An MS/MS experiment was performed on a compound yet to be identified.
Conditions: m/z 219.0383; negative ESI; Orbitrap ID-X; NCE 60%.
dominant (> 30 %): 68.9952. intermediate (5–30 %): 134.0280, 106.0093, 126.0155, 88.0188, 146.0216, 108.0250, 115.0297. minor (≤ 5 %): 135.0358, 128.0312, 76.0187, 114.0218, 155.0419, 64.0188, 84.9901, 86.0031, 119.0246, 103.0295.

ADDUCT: [M-H]-
PRECURSOR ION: C8H6F3N2O2-
FORMULA: C8H7F3N2O2
RDBE: 5
SMILES: O=C(O)CNc1ccc(C(F)(F)F)cn1
